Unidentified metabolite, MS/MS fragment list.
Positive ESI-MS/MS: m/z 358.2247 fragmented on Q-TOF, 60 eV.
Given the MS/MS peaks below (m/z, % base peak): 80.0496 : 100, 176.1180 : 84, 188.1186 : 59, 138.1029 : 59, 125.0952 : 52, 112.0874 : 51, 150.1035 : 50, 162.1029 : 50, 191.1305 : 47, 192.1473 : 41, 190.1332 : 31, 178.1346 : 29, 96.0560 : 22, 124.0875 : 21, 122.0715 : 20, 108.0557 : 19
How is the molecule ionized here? [M+H]+. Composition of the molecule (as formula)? C19H27N5O2. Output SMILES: CC(C)c1n[nH]c(C2CN(C(=O)C3(C#N)CCOCC3)CC2C2CC2)n1.
